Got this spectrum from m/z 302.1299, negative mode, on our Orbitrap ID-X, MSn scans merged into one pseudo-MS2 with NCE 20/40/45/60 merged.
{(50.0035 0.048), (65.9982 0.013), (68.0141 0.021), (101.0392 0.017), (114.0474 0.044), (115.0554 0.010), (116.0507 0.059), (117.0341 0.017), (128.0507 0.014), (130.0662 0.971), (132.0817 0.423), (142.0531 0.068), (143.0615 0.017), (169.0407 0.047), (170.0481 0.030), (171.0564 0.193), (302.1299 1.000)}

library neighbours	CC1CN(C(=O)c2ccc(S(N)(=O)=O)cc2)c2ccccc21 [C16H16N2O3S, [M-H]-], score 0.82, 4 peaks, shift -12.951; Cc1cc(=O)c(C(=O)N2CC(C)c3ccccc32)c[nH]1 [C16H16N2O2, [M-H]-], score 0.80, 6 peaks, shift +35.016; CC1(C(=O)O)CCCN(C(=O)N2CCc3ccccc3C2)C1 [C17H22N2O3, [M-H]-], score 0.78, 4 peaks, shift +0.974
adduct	[M-H]-
formula	C19H17N3O
smiles	CC1CN(C(=O)c2cn[nH]c2-c2ccccc2)c2ccccc21
